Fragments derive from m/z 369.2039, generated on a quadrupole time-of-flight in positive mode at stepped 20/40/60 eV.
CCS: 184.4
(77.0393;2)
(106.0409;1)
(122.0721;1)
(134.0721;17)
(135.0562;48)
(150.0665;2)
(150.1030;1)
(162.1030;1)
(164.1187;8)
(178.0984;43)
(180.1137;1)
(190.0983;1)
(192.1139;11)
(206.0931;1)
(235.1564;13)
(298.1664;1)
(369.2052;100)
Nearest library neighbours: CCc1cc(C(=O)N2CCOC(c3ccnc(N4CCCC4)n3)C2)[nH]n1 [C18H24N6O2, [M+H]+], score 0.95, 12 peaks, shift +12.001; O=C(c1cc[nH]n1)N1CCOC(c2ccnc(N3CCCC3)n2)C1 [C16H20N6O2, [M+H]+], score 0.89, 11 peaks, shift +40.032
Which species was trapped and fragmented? [M+H]+
Neutral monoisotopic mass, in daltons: 368.1961
Formula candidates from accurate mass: C10H26FN10O2P (+1.2 ppm), C19H24N6O2 (+1.5 ppm), C14H25ClN10 (+3.8 ppm), C12H29FN8S2 (+7.0 ppm), C20H33O2PS (+7.4 ppm); 54 CHNOPSFCl formulas within 10 ppm
Assigned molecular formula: C19H24N6O2
State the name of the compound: 4-{1H,4H,5H,6H-cyclopenta[c]pyrazole-3-carbonyl}-2-[2-(pyrrolidin-1-yl)pyrimidin-4-yl]morpholine
Identify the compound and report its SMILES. O=C(c1n[nH]c2c1CCC2)N1CCOC(c2ccnc(N3CCCC3)n2)C1
